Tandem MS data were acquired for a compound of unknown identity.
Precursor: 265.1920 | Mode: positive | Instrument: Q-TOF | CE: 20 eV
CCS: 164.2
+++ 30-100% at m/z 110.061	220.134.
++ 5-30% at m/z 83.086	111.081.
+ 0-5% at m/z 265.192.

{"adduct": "[M+H]+", "formula": "C15H24N2O2", "smiles": "CN(C)C(CNC(=O)C1CCCCC1)c1ccco1"}
